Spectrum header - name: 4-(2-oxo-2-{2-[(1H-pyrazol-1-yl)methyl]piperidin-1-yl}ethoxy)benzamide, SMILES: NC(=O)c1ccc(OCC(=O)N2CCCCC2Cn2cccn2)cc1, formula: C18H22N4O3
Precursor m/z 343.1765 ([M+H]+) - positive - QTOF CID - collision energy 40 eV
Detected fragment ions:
(82.0662,31.7)(C5H8N+) (96.0815,15.4)(C6H10N+) (97.0892,80.1)(C6H11N+) (111.1048,9.3)(C7H13N+)
(139.0998,100.0) (206.1291,10.0)(C11H16N3O+) (232.1337,24.2)(C14H18NO2+) (275.1398,24.1)(C15H19N2O3+)
CCS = 173.2
